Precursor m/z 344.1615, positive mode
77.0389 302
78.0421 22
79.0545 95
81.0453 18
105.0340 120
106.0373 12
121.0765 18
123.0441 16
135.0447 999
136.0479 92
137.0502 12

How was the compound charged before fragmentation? [M+H]+
Determine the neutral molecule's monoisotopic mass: 343.1532
Identify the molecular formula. C18H21N3O4
Fragmentation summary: 135.0447 C8H7O2+, 105.0340 C7H5O+, 79.0545 C6H7+, 77.0389 C6H5+
Structure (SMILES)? CN(Cc1ccc2c(c1)OCO2)C(=O)C1CCCOC1c1cn[nH]c1
Instrument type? Bruker timsTOF Pro 2
Which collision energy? 60 eV
CCS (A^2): 175.7
